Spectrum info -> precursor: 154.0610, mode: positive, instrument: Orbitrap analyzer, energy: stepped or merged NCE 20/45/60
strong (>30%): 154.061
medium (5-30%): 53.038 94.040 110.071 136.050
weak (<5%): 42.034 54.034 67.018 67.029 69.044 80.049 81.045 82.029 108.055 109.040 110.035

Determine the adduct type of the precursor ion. [M+H]+. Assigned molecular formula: C6H7N3O2. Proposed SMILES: O=C(O)c1cnn2c1NCC2.
